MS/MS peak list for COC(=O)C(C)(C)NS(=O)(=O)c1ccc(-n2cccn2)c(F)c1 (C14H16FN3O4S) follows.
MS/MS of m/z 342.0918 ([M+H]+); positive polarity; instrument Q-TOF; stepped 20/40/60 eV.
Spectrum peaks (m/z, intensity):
Peak m/z|rel. int.|Ion
107.030|58|
108.033|86|
115.042|85|
134.041|217|
135.046|144|
141.045|63|
142.053|88|
149.051|54|
161.052|579|C9H6FN2+
162.059|1000|
177.047|334|
225.013|440|C9H6FN2O2S+
242.039|215|C9H9FN3O2S+
282.071|818|C12H13FN3O2S+
284.069|56|
342.093|406|C14H17FN3O4S+
